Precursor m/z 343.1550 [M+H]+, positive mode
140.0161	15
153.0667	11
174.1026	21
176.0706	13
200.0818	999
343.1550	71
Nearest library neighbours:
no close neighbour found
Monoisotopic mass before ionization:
342.1481
Which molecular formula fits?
C21H18N4O
Substructures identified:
amide, benzene ring, pyridine, pyrazole
Structure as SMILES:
CCc1c(C(=O)Nc2cccc3ccccc23)cnn1-c1ccccn1
Instrument:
Orbitrap ID-X
Collision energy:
NCE 30
